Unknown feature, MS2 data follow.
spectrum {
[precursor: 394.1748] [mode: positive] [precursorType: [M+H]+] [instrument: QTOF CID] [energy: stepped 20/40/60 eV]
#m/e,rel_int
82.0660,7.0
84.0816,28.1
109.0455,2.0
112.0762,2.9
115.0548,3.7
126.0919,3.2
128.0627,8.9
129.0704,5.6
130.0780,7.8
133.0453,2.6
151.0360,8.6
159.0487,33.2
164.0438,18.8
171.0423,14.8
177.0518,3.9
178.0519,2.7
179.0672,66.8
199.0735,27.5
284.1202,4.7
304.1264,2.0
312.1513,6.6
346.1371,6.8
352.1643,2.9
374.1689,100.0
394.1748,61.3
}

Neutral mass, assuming [M+H]+: 394.1748 - 1.0073 = 393.1675 Da.
At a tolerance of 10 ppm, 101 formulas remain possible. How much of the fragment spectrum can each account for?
C15H20FN9O3 +0.5 ppm, 81%
C13H22F3N9S +1.1 ppm, 76%
C21H26F2NO2P +1.5 ppm, 75%
C20H22F3N3O2 +2.8 ppm, 90%
C14H24FN5O7 +3.9 ppm, 73%
Scoring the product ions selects C20H22F3N3O2 (mass error +2.8 ppm, RDBE 10).
Top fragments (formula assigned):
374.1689 C20H22F2N3O2+, loss of hydrogen fluoride (FH)
199.0735 C11H10F3+, loss of C9H13N3O2
179.0672 C11H9F2+, loss of C9H14FN3O2
171.0423 C9H6F3+, loss of C11H17N3O2
84.0816 C5H10N+, loss of C15H13F3N2O2
For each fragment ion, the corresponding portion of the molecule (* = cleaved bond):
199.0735 *C1(c2cccc(C(F)(F)F)c2)CCC1
84.0816 *N1CCC(*)(C)C1
The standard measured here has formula C20H22F3N3O2 and structure CC(=O)N1CCC(C)(c2nc(C3(c4cccc(C(F)(F)F)c4)CCC3)no2)C1.
